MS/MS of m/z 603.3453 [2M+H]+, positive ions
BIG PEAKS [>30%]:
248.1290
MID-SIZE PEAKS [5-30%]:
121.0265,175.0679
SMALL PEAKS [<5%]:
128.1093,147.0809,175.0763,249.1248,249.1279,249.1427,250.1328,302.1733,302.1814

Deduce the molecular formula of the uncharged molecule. C18H23NO3. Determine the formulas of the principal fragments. 248.1290 C14H18NO3+, 175.0763 C11H11O2+, 147.0809 C10H11O+, 128.1093 C7H14NO+. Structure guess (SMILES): O=C(c1ccccc1OCC1CC1)N1CCC2(CCOC2)C1. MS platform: Bruker timsTOF Pro 2. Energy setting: 60 eV. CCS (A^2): 247.1.
